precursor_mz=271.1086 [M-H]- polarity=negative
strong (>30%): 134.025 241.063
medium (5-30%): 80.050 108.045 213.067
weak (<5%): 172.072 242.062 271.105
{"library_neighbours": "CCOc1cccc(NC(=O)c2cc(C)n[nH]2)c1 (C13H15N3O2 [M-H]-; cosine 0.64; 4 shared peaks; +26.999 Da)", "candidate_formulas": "C13H18F2N2S (0.0 ppm), C15H16N2O3 (-0.8 ppm), C11H20F3O2P (+2.1 ppm); 27 CHNOPSFCl formulas within 10 ppm", "formula": "C15H16N2O3", "rdbe": "9", "smiles": "CCOc1cccc(NC(=O)c2ccn(C)c(=O)c2)c1", "instrument": "Bruker timsTOF Pro 2", "collision_energy": "40 eV", "ccs": "170.8"}
